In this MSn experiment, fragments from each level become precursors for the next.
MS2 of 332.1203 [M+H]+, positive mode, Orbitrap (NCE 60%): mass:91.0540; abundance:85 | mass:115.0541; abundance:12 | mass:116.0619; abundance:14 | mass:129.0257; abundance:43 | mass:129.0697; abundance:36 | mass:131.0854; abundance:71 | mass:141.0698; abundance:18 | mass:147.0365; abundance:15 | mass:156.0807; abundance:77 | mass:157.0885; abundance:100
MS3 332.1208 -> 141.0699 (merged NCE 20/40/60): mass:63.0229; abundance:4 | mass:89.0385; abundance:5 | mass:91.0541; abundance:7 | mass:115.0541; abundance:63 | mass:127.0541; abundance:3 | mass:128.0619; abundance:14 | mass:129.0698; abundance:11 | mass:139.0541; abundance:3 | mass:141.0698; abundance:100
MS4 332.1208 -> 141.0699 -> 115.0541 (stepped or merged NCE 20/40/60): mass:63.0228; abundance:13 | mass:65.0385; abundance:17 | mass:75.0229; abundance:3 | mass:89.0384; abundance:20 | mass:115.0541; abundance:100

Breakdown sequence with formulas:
C17H16F2N3O2+ -(C6H7F2N3O2)-> C11H9+ -(C2H2)-> C9H7+
Give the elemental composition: C17H15F2N3O2. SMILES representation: O=C(c1cc(C(F)F)ncn1)N1CCC2(C1)OCc1ccccc12.
